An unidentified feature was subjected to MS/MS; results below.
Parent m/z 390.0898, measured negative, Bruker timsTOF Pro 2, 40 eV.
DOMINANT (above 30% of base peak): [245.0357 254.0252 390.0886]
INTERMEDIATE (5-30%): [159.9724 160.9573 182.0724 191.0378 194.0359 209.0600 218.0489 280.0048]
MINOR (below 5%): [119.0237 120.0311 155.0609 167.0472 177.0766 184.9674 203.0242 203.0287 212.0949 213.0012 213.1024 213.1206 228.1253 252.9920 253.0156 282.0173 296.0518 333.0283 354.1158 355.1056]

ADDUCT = [M-H]-
FORMULA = C18H19Cl2N5O
SMILES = Cc1nn(-c2ccc(Cl)c(Cl)c2)c(NC(=O)C(C)c2cnn(C)c2)c1C
